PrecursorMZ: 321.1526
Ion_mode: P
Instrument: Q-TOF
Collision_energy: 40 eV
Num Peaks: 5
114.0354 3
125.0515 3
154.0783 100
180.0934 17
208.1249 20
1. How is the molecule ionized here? [M+H]+
2. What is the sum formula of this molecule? C16H18F2N4O
3. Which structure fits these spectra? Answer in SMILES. Fc1c(CC)ncnc1N1CCC(Oc2ncccc2F)CC1
